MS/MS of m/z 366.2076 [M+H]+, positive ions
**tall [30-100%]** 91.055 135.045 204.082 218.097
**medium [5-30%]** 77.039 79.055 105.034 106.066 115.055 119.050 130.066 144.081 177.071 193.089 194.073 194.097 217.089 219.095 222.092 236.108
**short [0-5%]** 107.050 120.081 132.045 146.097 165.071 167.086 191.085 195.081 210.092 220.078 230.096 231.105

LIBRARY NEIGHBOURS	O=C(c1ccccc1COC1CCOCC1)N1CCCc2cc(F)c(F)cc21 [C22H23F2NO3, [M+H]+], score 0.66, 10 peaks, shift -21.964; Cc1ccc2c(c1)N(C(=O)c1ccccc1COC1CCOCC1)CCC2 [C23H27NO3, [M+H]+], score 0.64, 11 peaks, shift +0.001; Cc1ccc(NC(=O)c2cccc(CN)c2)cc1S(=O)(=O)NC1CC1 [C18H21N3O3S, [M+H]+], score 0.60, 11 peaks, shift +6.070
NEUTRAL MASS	365.1991
FORMULA	C23H27NO3
FRAGMENTS	222.092 C15H12NO+; 218.097 C16H12N+; 217.089 C16H11N+; 204.082 C15H10N+; 135.045 C8H7O2+; 130.066 C9H8N+; 119.050 C8H7O+; 91.055 C7H7+
SMILES	CC1CCN(C(=O)c2ccccc2COC2CCOCC2)c2ccccc21
INSTRUMENT	Bruker timsTOF Pro 2
COLLISION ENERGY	60 eV
CCS	189.1
